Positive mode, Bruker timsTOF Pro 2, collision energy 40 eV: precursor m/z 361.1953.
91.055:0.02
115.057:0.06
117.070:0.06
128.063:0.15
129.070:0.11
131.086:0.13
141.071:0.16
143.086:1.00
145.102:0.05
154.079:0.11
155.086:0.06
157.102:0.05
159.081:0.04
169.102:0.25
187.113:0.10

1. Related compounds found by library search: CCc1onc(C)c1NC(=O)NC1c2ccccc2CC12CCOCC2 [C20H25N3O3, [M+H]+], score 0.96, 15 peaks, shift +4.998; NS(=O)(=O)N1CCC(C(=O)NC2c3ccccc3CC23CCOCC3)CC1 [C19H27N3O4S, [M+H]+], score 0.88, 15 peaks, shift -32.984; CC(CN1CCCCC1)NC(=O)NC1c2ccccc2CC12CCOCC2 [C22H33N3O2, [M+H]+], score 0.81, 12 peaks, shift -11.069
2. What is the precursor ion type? [M+H]+
3. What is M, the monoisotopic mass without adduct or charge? 360.1871
4. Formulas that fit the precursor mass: C17H26F6O (-2.1 ppm), C20H28N2O2S (+2.4 ppm), C17H32ClF3S (+4.1 ppm), C12H24F4N6O2 (-4.6 ppm), C19H27F3O3 (-8.9 ppm); 59 CHNOPSFCl formulas within 10 ppm
5. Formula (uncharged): C20H28N2O2S
6. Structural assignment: CCSC1(CNC(=O)NC2c3ccccc3CC23CCOCC3)CC1
7. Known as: 1-{1,3-dihydrospiro[indene-2,4'-oxan]-3-yl}-3-{[1-(ethylsulfanyl)cyclopropyl]methyl}urea
